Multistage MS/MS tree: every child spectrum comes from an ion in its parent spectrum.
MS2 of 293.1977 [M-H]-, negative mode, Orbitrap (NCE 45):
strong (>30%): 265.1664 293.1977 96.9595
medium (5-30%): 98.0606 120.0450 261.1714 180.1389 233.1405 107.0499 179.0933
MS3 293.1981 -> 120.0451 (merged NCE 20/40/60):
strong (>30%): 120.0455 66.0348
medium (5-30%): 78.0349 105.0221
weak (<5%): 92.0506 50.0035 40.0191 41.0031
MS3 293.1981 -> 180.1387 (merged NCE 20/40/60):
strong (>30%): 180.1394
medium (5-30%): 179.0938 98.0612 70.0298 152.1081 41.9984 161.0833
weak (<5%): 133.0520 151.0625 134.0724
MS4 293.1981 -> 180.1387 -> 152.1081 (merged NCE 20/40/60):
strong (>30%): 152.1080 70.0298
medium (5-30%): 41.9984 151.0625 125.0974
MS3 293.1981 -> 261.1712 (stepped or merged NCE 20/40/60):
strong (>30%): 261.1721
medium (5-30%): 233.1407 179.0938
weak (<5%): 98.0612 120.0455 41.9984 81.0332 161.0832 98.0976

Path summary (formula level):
C15H25N4O2- -(C4H7N3O)-> C11H18NO- -(C2H4)-> C9H14NO-
C15H25N4O2- -(CH4O)-> C14H21N4O-
{"formula": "C15H26N4O2", "smiles": "CCC(CC)(CNC(=O)C1(Cc2cn[nH]n2)CCC1)OC", "name": "N-(2-ethyl-2-methoxybutyl)-1-[(1H-1,2,3-triazol-5-yl)methyl]cyclobutane-1-carboxamide"}
